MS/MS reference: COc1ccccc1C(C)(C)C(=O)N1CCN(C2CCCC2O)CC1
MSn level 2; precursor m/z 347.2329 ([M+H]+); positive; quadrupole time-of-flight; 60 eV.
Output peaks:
[77.0386,3]
[91.0543,75]
[93.0700,8]
[109.0649,5]
[115.0545,6]
[121.0650,100]
[134.0728,4]
[149.0965,17]
